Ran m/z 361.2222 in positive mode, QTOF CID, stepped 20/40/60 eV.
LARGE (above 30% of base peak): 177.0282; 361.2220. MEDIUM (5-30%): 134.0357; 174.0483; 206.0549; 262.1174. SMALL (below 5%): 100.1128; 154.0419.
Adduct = [M+H]+
Formula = C17H27F3N4O
Smiles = CC(C)C(CNC(=O)c1cn(C)nc1C(F)(F)F)N1CCCCCC1
